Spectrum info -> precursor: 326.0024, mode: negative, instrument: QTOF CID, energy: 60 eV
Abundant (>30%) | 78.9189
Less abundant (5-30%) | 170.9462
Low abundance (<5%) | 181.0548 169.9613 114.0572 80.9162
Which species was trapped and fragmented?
[M-H]-
Determine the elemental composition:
C13H14BrNO4
Inferred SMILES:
N1(C(=O)COc2cccc(Br)c2)CCC(C(=O)O)C1
